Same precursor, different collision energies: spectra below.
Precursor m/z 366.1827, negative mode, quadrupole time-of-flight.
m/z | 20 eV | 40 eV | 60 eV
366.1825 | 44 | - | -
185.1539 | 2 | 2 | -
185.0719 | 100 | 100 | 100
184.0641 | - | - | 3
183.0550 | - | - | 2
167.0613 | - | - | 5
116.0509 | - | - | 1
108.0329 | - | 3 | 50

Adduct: [M-H]-
Formula: C21H25N3O3
Smiles: CC(=O)N1CCC(CCC(=O)Nc2cnccc2Oc2ccccc2)CC1
